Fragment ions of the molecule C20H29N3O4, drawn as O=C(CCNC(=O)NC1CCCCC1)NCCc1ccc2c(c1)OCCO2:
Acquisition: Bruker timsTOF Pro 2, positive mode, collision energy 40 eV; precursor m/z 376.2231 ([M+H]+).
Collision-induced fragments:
mz | 163.0760 | 180.1027 | 222.1136 | 234.1139 | 251.1402
intensity | 1.00 | 0.07 | 0.04 | 0.05 | 0.07
Collision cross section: 195.8
